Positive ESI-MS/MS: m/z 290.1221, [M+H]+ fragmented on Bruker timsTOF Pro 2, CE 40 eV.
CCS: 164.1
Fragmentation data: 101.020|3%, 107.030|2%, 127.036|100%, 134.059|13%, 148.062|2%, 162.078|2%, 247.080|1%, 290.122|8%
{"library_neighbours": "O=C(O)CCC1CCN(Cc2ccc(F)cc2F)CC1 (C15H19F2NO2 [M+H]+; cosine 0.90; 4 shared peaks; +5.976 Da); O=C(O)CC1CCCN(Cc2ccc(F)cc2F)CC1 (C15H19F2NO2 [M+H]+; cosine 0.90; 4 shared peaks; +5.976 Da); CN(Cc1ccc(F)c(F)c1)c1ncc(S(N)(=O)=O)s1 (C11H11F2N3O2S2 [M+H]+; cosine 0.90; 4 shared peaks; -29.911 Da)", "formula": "C14H13F2N5", "smiles": "CN(C)c1ncnc2c1ncn2Cc1cc(F)cc(F)c1"}
